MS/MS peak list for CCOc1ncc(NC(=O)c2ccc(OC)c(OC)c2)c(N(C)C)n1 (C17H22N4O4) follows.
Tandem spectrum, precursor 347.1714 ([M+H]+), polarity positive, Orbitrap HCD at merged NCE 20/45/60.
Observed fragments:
> 30 %: [165.0544 [C9H9O3+] 347.1706 [C17H23N4O4+]]
5–30 %: [137.0594 [C8H9O2+] 155.0698 301.1301 [C15H17N4O3+]]
≤ 5 %: [79.0538 [C6H7+]]
